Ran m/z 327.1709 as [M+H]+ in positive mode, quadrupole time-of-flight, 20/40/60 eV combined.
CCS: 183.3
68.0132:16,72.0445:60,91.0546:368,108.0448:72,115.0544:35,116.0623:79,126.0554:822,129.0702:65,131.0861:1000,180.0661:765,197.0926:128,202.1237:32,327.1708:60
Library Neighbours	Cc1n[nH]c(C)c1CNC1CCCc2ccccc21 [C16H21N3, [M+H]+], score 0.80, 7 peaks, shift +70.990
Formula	C19H22N2O3
Precursor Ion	C19H23N2O3+
Smiles	Cc1cc(O)cc(=O)n1CCC(=O)NC1c2ccccc2CC1C
